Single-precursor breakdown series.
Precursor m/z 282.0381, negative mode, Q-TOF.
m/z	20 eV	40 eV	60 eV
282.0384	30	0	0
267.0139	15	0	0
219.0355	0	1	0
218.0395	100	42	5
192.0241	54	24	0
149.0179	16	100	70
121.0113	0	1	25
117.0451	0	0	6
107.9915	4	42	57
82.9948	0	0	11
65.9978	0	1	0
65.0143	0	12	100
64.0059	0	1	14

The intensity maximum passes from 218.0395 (C10H8N3OS-) at low energy to 65.0143 (C3HN2-) at high energy.
{"adduct": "[M-H]-", "formula": "C11H13N3O2S2", "smiles": "c1ccc(-c2cc(C(=O)NCCS(C)=O)[nH]n2)s1"}
